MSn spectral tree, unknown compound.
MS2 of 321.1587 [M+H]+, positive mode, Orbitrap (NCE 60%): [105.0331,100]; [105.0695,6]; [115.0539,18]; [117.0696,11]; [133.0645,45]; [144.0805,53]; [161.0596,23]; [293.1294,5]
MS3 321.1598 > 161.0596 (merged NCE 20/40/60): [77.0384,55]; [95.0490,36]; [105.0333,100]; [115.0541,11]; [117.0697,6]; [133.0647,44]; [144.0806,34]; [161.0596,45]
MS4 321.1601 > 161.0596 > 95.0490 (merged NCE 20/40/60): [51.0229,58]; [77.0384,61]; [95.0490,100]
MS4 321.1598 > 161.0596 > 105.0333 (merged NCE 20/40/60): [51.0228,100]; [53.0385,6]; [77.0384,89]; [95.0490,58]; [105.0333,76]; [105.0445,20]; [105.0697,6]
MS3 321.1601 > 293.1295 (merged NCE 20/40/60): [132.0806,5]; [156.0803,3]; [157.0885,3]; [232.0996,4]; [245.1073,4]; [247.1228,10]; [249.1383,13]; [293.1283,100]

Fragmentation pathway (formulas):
C20H21N2O2+ -(C10H12N2)-> C10H9O2+ -(C3H4O)-> C7H5O+
C20H21N2O2+ -(C2H4)-> C18H17N2O2+
{"formula": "C20H20N2O2", "smiles": "O=C(CCC(=O)c1ccccc1)NCCc1c[nH]c2ccccc12"}
